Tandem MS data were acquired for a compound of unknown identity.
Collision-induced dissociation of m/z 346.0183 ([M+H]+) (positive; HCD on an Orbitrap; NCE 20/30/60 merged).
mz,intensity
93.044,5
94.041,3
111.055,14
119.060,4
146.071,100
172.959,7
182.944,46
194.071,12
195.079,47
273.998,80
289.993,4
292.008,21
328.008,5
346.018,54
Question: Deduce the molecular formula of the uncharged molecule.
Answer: C15H12BrN3O2
Question: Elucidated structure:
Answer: O=C1CCN(C(=O)c2ccc(Br)cc2)c2cnccc2N1
